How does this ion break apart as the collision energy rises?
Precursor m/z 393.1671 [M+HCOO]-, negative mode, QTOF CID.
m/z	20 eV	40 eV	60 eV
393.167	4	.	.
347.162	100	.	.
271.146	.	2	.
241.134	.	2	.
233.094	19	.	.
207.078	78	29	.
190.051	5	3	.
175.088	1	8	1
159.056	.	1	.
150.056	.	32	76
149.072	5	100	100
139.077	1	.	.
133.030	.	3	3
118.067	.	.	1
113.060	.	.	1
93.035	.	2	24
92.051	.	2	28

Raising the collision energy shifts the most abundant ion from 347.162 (C18H23N2O5-) to 149.072 (C8H9N2O-).
Assigned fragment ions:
347.162 C18H23N2O5-; 233.094 C12H13N2O3-; 207.078 C10H11N2O3-; 150.056 C8H8NO2-; 149.072 C8H9N2O-; 93.035 C6H5O-; 92.051 C6H6N-
What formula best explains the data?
C18H24N2O5
Structure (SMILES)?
CNC(=O)c1cccc(OCC(=O)NC2CC(O)C23CCOCC3)c1
